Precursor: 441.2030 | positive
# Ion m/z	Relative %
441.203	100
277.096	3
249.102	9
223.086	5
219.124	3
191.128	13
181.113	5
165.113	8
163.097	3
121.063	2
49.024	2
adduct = [M+H]+
formula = C25H24N6O2
fragments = 277.096 C17H13N2O2+; 249.102 C16H13N2O+; 223.086 C14H11N2O+; 191.128 C10H15N4+; 165.113 C8H13N4+
rdbe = 17
name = 1-[4-(PYRIMIDIN-2-YL)PIPERAZIN-1-YL]-2-[4-(QUINOXALIN-2-YL)PHENOXY]PROPAN-1-ONE
smiles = CC(Oc1ccc(-c2cnc3ccccc3n2)cc1)C(=O)N1CCN(c2ncccn2)CC1
instrument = Orbitrap ID-X
collision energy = NCE 20%
